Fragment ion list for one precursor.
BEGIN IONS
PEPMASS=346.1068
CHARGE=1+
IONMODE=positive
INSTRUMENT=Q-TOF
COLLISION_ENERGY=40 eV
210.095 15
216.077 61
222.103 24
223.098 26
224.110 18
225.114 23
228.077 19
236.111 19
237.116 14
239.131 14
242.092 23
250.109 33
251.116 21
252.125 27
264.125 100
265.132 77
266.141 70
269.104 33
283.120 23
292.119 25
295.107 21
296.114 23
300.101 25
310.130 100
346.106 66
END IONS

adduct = [M+H]+
precursor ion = C16H17ClN5O2+
neutral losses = ClH (hydrogen chloride) to 310.130
formula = C16H16ClN5O2
smiles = n1c(C)c2c(C(=O)O)cc(C=Cc3c(Cl)c(C)nn3C)nc2n1C
name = 6-[2-(4-chloro-1,3-dimethyl-1H-pyrazol-5-yl)ethenyl]-1,3-dimethyl-1H-pyrazolo[3,4-b]pyridine-4-carboxylic acid
